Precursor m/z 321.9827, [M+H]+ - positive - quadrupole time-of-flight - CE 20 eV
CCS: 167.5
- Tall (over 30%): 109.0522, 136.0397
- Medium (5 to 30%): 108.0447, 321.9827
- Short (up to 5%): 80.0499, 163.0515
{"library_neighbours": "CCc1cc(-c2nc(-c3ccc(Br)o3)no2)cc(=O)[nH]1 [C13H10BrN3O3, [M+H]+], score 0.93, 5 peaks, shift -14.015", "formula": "C12H8BrN3O3", "groups": "pyridine, furan, aryl bromide", "smiles": "Cn1ccc(-c2nc(-c3ccc(Br)o3)no2)cc1=O", "name": "4-[3-(5-bromofuran-2-yl)-1,2,4-oxadiazol-5-yl]-1-methyl-1,2-dihydropyridin-2-one"}
